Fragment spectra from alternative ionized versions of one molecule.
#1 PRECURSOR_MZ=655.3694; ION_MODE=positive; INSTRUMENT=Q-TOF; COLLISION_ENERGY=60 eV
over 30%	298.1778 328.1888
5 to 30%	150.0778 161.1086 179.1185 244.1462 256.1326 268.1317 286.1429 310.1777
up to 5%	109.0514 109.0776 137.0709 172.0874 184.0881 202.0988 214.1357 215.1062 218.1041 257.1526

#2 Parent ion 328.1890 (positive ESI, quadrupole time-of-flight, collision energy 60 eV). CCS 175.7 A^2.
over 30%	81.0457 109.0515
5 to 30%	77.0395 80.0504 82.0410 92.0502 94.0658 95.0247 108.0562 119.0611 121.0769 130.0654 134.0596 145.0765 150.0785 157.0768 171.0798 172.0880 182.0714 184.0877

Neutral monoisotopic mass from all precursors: 327.1811 from 655.3694 as [2M+H]+; 327.1817 from 328.1890 as [M+H]+.
Question: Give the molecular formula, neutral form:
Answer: C16H21N7O
Question: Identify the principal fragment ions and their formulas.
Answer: from the [2M+H]+ precursor, 328.1888 C16H22N7O+, 310.1777 C16H20N7+, 298.1778 C15H20N7+, 286.1429 C13H16N7O+, 268.1317 C13H14N7+
Question: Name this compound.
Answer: 5-methyl-N-[(2S,3S)-2-[1-(propan-2-yl)-1H-pyrazol-5-yl]oxolan-3-yl]-[1,2,4]triazolo[1,5-a]pyrimidin-7-amine
Question: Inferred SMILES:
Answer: Cc1cc(NC2CCOC2c2ccnn2C(C)C)n2ncnc2n1
